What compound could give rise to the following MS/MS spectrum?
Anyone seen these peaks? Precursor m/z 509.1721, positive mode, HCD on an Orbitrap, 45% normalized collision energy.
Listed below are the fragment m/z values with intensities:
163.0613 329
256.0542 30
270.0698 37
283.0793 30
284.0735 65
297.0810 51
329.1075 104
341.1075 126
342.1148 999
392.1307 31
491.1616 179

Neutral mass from [M+H]+: 509.1721 - 1.0073 = 508.1648 Da.
Searched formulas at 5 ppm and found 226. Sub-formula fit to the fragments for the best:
C19H27ClF2N6O6 -0.1 ppm, 98%
C22H22FN10O2P -0.1 ppm, 97%
C23H22ClFN10O -0.5 ppm, 97%
C23H24N8O4S +1.4 ppm, 100%
Note: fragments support C23H24N8O4S best. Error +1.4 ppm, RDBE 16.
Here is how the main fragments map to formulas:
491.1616 C23H23N8O3S+, loss of water (H2O)
341.1075 C17H17N4O2S+, loss of C6H8N4O2
329.1075 C16H17N4O2S+, loss of C7H8N4O2
297.0810 C15H13N4OS+, loss of C8H12N4O3
270.0698 C14H12N3OS+, loss of C9H13N5O3
163.0613 C7H7N4O+, loss of C16H18N4O3S
Substructure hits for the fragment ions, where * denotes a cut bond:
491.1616 *NC(=O)c1cnc(N(C)Cc2cc3nc(-c4ccc(OC)nc4)nc(N4CCOCC4)c3s2)nc1
341.1075 *Cc1cc2nc(-c3ccc(OC)nc3)nc(N3CCOCC3)c2s1
329.1075 *c1cc2nc(-c3ccc(OC)nc3)nc(N3CCOCC3)c2s1
297.0810 *c1ccc(-c2nc(N3CCOCC3)c3sc(*)cc3n2)cn1
So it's COc1ccc(-c2nc(N3CCOCC3)c3sc(CN(C)c4ncc(C(=O)NO)cn4)cc3n2)cn1, which fits C23H24N8O4S.
What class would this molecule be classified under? Pyrimidines and pyrimidine derivatives
